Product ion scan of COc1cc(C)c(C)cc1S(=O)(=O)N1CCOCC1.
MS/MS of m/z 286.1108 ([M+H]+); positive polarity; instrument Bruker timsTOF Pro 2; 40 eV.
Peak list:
	77.0390 / 19%
	79.0547 / 32%
	91.0547 / 28%
	103.0546 / 14%
	105.0705 / 100%
	107.0861 / 12%
	120.0575 / 14%
	123.0812 / 13%
CCS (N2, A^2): 160.0
